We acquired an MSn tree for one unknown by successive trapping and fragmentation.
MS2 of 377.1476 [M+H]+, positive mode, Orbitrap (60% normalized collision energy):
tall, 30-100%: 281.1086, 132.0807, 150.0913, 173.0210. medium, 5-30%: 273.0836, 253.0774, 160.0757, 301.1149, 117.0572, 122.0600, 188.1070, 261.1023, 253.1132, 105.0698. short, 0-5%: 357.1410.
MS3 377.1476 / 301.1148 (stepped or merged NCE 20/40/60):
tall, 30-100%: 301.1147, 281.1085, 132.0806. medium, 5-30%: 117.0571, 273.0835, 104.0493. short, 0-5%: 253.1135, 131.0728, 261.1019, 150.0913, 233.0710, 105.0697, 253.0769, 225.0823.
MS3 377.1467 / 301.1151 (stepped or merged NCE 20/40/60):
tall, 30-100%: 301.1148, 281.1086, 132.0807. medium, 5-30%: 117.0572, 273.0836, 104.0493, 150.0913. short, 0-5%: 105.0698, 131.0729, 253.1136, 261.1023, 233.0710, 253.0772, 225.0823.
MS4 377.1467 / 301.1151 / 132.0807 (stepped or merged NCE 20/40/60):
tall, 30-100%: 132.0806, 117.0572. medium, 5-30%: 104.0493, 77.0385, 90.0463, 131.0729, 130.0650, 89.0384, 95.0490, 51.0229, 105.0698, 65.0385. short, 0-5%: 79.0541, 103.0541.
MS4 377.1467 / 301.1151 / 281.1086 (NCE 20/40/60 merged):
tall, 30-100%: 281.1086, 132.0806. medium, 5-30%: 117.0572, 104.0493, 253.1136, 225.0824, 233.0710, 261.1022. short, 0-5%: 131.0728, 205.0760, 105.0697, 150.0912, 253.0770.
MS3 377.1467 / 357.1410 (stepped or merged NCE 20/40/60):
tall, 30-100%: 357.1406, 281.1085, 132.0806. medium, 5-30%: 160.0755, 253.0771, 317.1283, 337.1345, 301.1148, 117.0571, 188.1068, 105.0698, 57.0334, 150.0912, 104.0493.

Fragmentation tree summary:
C20H20F3N2O2+, minus C3H5FO gives C17H15F2N2O+, minus C8H5F2NO gives C9H10N+
C20H20F3N2O2+, minus C3H5FO gives C17H15F2N2O+, minus FH gives C17H14FN2O+
C20H20F3N2O2+, minus FH gives C20H19F2N2O2+
FORMULA	C20H19F3N2O2
SMILES	CCC(=O)N1CCCc2ccc(NC(=O)c3ccccc3C(F)(F)F)cc21
